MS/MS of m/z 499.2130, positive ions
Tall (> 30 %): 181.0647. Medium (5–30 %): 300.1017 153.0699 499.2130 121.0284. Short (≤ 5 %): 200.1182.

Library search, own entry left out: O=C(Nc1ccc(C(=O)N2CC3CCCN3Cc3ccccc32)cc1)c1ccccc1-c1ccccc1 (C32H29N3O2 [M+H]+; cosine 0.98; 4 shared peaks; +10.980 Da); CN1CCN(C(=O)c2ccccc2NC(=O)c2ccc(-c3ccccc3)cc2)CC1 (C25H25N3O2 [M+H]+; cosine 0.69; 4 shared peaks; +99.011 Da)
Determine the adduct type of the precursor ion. [M+H]+
Formula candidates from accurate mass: C32H26N4O2 (+0.3 ppm), C20H32F6O7 (+1.0 ppm), C23H32ClFN4O5 (+2.4 ppm), C23H32ClF5N2O2 (-3.1 ppm), C24H30F4N4OS (-3.9 ppm); 154 CHNOPSFCl formulas within 5 ppm
What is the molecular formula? C32H26N4O2
Which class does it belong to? Benzene and substituted derivatives / Anilides
Assigned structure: Cc1nc2c([nH]1)CCN(C(=O)c1ccc(NC(=O)c3ccccc3-c3ccccc3)cc1)c1ccccc1-2
Name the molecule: Conivaptan
Which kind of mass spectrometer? Orbitrap ID-X
Energy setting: stepped or merged NCE 20/45/60
